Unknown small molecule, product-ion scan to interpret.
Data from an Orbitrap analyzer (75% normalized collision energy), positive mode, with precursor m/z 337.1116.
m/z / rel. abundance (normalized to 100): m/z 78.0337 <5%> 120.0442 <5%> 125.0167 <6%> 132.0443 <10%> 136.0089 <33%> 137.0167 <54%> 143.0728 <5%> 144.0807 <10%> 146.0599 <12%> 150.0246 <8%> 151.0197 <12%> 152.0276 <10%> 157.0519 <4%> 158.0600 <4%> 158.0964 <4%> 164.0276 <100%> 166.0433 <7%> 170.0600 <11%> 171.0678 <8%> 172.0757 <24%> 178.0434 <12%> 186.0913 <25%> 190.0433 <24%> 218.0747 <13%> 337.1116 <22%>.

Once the [M+H]+ adduct is accounted for, M = 337.1116 - 1.0073 = 336.1043 Da.
Neutral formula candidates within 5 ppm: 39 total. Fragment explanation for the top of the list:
C18H16N4OS -0.5 ppm, 100%
C10H18ClFN8S -1.3 ppm, 86%
C15H17FN4O2S -3.9 ppm, 100%
Tie-break: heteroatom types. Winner C18H16N4OS (-0.5 ppm, RDBE 13); runner-up C15H17FN4O2S needs more element kinds.
Interpretation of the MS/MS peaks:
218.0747 C11H12N3S+, loss of C7H5NO
190.0433 C9H8N3S+, loss of C9H9NO
186.0913 C12H12NO+, loss of C6H5N3S
172.0757 C11H10NO+, loss of C7H7N3S
164.0276 C7H6N3S+, loss of C11H11NO
137.0167 C6H5N2S+, loss of C12H12N2O
136.0089 C6H4N2S+, loss of C12H13N2O
So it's c1ccc2oc(C3CCCN(c4nc5cnccc5s4)C3)nc2c1, which fits C18H16N4OS.
